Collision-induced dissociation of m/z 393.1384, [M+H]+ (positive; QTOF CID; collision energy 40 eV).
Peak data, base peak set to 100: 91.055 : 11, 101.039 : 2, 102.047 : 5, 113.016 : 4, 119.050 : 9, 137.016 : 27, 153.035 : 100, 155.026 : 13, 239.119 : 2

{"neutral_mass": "392.1303", "precursor_ion": "C20H23ClFN2O3+", "fragments": "155.026 C8H8ClO+; 153.035 C8H6FO2+; 137.016 C8H6Cl+", "formula": "C20H22ClFN2O3", "rdbe": "10", "groups": "amide; alcohol; methoxy; tertiary amine; benzene ring; piperazine; aryl fluoride", "smiles": "COc1ccc(F)cc1C(=O)N1CCN(C(CO)c2ccc(Cl)cc2)CC1", "name": "2-(4-chlorophenyl)-2-[4-(5-fluoro-2-methoxybenzoyl)piperazin-1-yl]ethan-1-ol"}
